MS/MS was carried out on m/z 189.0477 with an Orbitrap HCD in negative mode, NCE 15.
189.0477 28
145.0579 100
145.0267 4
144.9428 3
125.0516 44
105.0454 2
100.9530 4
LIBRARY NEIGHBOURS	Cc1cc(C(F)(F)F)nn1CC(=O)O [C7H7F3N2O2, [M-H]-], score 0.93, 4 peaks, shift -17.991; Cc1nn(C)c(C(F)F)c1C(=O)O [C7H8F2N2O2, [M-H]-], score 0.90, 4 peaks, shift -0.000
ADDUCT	[M-H]-
CANDIDATE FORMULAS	C12H11Cl (+0.3 ppm), C7H8F2N2O2 (-2.1 ppm), C8H12FO2P (-4.8 ppm); 4 CHNOPSFCl formulas within 5 ppm
FORMULA	C7H8F2N2O2
SMILES	Cc1cc(C(F)F)nn1CC(=O)O
